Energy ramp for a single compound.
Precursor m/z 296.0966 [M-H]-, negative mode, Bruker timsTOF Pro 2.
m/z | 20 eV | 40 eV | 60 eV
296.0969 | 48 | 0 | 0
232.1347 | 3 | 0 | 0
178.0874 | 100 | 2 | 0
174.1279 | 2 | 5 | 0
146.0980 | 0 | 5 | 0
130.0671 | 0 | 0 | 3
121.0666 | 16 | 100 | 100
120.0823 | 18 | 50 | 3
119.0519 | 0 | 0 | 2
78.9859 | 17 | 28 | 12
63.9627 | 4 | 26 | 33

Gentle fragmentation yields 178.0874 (C10H12NO2-) as the main ion, while stronger fragmentation makes 121.0666 (C8H9O-) the main ion.
FRAGMENTS: 178.0874 C10H12NO2-; 121.0666 C8H9O-; 120.0823 C8H10N-; 78.9859 CH3O2S-; 63.9627 O2S-
FORMULA: C14H19NO4S
SMILES: Cc1ccc(OCC(=O)NC2CCS(=O)(=O)C2)c(C)c1
